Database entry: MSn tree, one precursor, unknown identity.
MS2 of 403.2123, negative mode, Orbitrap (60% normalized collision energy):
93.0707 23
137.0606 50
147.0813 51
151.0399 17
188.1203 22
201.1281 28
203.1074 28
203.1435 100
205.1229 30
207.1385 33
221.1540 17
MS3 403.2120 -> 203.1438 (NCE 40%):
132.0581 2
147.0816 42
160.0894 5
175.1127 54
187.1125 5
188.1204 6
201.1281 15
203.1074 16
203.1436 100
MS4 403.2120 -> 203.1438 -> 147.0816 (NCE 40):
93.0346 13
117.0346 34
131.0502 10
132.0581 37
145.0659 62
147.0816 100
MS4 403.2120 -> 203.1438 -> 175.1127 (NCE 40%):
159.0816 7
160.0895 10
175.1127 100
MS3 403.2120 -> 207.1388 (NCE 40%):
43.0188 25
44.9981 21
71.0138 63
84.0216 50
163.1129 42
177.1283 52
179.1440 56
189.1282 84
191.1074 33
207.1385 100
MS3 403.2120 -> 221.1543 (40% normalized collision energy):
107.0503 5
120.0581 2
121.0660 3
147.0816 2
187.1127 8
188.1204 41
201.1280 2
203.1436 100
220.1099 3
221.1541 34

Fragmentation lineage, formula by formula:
C23H31O6- -(C9H12O5)-> C14H19O- -(C4H8)-> C10H11O-
C23H31O6- -(C9H12O5)-> C14H19O- -(C2H4)-> C12H15O-
C23H31O6- -(C10H12O4)-> C13H19O2-
C23H31O6- -(C9H10O4)-> C14H21O2-
ADDUCT: [M-H]-
FORMULA: C23H32O6
NAME: Ustusoic acid A
SMILES: CC=CC=CC=CC(=O)OC1C=C(CO)C(O)(C(=O)O)C2(C)CCCC(C)(C)C12
REPORTED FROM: Aspergillus ustus
